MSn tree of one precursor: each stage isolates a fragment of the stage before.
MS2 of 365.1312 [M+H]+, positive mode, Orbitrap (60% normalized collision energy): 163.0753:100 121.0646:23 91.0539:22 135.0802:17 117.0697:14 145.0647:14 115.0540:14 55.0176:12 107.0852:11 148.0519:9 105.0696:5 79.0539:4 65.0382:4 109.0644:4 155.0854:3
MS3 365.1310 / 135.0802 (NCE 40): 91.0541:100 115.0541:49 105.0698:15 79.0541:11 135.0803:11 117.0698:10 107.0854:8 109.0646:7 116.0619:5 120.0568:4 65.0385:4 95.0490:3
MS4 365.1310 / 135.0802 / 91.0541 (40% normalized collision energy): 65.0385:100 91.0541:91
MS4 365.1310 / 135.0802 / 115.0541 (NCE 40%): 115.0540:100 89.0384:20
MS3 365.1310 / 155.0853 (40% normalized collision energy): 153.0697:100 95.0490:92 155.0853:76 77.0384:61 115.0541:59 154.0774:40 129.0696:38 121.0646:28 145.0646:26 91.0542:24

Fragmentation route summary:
C18H19F2N2O4+, minus C9H8F2N2O3 gives C9H11O+, minus C2H4O gives C7H7+
C18H19F2N2O4+, minus C9H8F2N2O3 gives C9H11O+, minus H4O gives C9H7+
Formula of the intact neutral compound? C18H18F2N2O4. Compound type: Benzenoids > Benzene and substituted derivatives > Phenylacetamides. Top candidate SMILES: CCc1c(C(=O)NNC(=O)C(O)c2cc(F)cc(F)c2)ccc(O)c1C.
